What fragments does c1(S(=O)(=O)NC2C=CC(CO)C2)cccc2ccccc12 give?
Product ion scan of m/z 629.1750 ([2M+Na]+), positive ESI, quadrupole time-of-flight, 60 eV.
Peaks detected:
TALL, over 30%: 326.0830
MEDIUM, 5 to 30%: 230.0212, 230.0242
SHORT, up to 5%: 166.0434, 230.0272, 268.0031
Ion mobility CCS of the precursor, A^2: 232.9
